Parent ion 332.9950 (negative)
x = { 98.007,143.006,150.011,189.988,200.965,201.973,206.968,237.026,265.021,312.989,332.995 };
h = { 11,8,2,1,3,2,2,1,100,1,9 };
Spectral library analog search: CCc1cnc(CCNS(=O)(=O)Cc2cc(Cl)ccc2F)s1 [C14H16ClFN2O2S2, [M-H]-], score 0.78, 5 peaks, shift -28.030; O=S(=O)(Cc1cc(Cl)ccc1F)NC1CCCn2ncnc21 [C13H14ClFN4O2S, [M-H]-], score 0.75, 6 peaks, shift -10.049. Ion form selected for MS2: [M-H]-. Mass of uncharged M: 334.0013. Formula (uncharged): C12H12ClFN2O2S2. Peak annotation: 200.965 C7H4ClNO2S-; 143.006 C7H5ClF-; 98.007 C4H4NS-. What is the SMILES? c1(CS(=O)(=O)NCc2ncc(C)s2)cc(Cl)ccc1F. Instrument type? Bruker timsTOF Pro 2. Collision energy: 20 eV. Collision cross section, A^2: 171.5.
